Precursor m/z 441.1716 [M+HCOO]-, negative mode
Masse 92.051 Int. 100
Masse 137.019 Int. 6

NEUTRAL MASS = 396.1732
CANDIDATE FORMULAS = C20H24N6OS (+0.4 ppm), C18H33ClO5S (-0.8 ppm), C16H29F5O3S (-6.0 ppm), C15H22ClFN10 (+8.2 ppm); 109 CHNOPSFCl formulas within 10 ppm
FORMULA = C20H24N6OS
RDBE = 12
GROUPS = tertiary amine; urea; benzene ring; piperidine; pyrazole; thiazole
SMILES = Cn1cc(-c2csc(CN3CCC(NC(=O)Nc4ccccc4)CC3)n2)cn1
NAME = 3-(1-{[4-(1-methyl-1H-pyrazol-4-yl)-1,3-thiazol-2-yl]methyl}piperidin-4-yl)-1-phenylurea
INSTRUMENT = Bruker timsTOF Pro 2
COLLISION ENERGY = 60 eV
CCS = 211.3
